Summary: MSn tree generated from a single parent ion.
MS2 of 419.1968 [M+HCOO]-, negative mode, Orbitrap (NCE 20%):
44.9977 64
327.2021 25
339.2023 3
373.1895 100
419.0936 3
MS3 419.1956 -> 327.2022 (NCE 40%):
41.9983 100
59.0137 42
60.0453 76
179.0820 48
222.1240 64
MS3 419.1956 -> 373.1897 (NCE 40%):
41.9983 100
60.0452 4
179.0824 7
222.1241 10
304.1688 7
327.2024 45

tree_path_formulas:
C17H31N4O6S- -(C2H4O2S)-> C15H27N4O4-
C17H31N4O6S- -(CH2O2)-> C16H29N4O4S-
formula: C16H30N4O4S
smiles: NCCOCCOCCNC(=O)CCCCC1SCC2NC(=O)NC21
